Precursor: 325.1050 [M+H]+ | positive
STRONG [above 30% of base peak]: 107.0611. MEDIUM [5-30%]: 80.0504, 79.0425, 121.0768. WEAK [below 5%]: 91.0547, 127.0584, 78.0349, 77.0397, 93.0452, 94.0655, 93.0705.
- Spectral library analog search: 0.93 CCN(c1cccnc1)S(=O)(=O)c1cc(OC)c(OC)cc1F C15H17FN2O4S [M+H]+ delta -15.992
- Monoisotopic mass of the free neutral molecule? 324.0966
- Candidate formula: C15H20N2O2S2
- Annotate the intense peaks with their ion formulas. 107.0611 C6H7N2+, 80.0504 C5H6N+, 79.0425 C5H5N+
- Which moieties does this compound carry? sulfonamide, pyridine, thiophene
- Proposed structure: CCN(c1ccncc1)S(=O)(=O)c1ccc(C(C)(C)C)s1
- Instrument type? Bruker timsTOF Pro 2
- Collision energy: 60 eV
- CCS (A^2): 177.1
